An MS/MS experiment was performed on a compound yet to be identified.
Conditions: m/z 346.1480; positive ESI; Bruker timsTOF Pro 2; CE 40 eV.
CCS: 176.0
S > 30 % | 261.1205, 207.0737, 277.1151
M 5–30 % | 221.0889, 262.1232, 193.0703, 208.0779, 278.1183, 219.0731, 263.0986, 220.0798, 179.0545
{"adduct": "[M+H]+", "formula": "C17H17F2N5O", "smiles": "Cc1cc(N2CCC(O)(Cn3ccnn3)C2)c2ccc(F)c(F)c2n1"}
